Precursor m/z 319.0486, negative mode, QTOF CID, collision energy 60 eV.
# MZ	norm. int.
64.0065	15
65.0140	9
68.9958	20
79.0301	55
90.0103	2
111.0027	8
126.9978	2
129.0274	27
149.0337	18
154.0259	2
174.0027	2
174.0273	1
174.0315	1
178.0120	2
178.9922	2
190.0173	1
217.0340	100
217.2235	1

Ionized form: [M-H]-. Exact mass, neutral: 320.0555. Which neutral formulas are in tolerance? C12H15F2N2O2PS (-0.4 ppm), C10H14Cl2N6O2 (+1.1 ppm), C11H11F3N4O2S (+1.2 ppm), C16H8N4O4 (+4.1 ppm), C13H18ClO5P (-6.8 ppm); 86 CHNOPSFCl formulas within 10 ppm. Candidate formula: C11H11F3N4O2S. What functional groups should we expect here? amide; methoxy; pyrazole; thiazole; trifluoromethyl. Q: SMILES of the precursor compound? COCc1csc(NC(=O)c2cc(C(F)(F)F)n(C)n2)n1.
